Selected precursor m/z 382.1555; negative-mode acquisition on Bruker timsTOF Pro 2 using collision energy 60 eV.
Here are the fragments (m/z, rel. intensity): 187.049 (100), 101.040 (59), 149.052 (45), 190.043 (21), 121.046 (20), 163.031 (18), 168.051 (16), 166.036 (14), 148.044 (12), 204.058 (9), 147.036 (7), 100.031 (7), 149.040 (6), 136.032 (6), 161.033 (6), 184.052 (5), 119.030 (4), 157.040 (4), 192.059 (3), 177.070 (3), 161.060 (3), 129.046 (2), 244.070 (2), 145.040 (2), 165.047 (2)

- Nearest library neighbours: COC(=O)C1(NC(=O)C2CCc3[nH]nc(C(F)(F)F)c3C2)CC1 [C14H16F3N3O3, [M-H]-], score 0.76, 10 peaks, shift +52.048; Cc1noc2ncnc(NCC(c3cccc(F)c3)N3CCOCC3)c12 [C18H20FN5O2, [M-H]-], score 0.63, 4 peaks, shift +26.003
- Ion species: [M-H]-
- Possible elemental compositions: C14H27FN3O6P (+1.6 ppm), C19H21F4N3O (+1.8 ppm), C17H18FN9O (+2.5 ppm); 84 CHNOPSFCl formulas within 10 ppm
- Which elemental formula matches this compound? C19H21F4N3O
- Which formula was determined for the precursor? C19H20F4N3O-
- Annotation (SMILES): CC(C)(CNC(=O)C1CCc2[nH]nc(C(F)(F)F)c2C1)c1cccc(F)c1
